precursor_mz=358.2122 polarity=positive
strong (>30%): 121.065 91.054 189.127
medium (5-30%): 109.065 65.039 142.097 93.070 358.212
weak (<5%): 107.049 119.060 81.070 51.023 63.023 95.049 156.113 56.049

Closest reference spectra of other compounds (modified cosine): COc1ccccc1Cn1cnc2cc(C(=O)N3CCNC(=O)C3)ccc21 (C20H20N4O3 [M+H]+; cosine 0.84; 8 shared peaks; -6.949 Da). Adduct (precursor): [M+H]+. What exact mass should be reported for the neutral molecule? 357.2052. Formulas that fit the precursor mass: C20H27N3O3 (-0.9 ppm), C12H29ClFN7O2 (-1.7 ppm), C15H27F4N3O2 (+2.8 ppm), C13H33ClN5O2P (-3.1 ppm); 19 CHNOPSFCl formulas within 5 ppm. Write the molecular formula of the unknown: C20H27N3O3. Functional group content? amide, methoxy, urea, benzene ring, piperazine. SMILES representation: COc1ccccc1C1(C(=O)N2CCN3C(=O)NCC3C2)CCCCC1. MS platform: Orbitrap ID-X, MSn scans merged into one pseudo-MS2. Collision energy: stepped or merged NCE 15/20/40/60.
